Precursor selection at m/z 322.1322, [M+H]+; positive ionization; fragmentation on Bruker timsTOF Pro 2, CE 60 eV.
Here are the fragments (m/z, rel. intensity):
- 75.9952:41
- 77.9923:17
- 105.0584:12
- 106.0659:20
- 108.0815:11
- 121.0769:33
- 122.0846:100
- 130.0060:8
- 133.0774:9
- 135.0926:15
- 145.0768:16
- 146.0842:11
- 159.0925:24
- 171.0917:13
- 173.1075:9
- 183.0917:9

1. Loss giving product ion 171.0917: C5H10ClNO2
2. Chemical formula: C16H20ClN3O2
3. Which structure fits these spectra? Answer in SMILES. CCNc1cc(C)ccc1NC(=O)CCc1c(C)noc1Cl
4. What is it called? 3-(5-chloro-3-methyl-1,2-oxazol-4-yl)-N-[2-(ethylamino)-4-methylphenyl]propanamide
